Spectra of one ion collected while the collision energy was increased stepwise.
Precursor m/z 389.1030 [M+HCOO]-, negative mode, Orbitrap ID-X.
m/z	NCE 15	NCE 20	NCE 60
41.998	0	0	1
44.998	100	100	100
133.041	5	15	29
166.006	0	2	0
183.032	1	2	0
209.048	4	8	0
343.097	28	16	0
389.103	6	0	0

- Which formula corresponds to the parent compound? C17H17ClN4O2
- Proposed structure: O=C(NCCn1cc(-c2ccoc2)cn1)NCc1ccc(Cl)cc1
